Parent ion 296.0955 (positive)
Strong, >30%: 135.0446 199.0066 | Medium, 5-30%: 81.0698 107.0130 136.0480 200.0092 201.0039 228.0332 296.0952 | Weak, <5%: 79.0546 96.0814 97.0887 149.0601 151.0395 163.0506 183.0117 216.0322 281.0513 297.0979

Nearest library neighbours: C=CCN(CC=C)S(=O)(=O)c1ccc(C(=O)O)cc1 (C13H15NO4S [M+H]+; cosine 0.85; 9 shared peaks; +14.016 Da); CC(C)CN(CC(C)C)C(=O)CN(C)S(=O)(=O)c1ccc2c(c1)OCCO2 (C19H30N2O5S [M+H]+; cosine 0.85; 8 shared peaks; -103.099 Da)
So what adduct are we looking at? [M+H-H2O]+
Determine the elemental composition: C14H19NO5S
Major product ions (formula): 228.0332 C9H10NO4S+, 216.0322 C8H10NO4S+, 199.0066 C8H7O4S+, 183.0117 C8H7O3S+, 135.0446 C8H7O2+, 107.0130 C6H3O2+, 96.0814 C6H10N+, 81.0698 C6H9+
Which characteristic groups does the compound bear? alcohol; sulfonamide; benzene ring
SMILES: O=S(=O)(NCC1CCCC1O)c1cccc2c1OCCO2
Instrument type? Bruker timsTOF Pro 2
CE: 20 eV
CCS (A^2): 165.3
